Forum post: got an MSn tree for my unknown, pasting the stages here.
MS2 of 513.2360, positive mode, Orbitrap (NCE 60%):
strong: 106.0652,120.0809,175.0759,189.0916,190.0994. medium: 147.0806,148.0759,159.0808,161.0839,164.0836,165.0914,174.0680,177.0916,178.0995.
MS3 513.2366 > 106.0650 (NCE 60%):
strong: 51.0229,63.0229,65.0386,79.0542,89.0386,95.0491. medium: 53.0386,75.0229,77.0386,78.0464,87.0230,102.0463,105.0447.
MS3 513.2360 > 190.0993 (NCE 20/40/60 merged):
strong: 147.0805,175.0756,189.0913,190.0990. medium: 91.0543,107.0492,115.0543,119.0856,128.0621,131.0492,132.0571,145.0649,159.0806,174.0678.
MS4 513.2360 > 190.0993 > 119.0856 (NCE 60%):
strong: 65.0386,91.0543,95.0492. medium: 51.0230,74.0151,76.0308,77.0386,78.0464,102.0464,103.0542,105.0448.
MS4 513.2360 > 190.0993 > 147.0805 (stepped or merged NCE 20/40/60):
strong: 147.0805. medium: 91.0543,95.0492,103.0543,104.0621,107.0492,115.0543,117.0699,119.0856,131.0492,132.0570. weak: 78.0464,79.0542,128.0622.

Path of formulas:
C29H32F3N2O3+ -(C22H24F3NO3)-> C7H8N+
C29H32F3N2O3+ -(C17H18F3N2O)-> C12H14O2+ -(C3H3O2)-> C9H11+
C29H32F3N2O3+ -(C17H18F3N2O)-> C12H14O2+ -(C2H3O)-> C10H11O+
adduct: [M+H]+
formula: C29H31F3N2O3
smiles: CNC(=O)C(c1ccccc1)N1CCc2cc(OC)c(OC)cc2C1CCc1ccc(C(F)(F)F)cc1
name: Almorexant
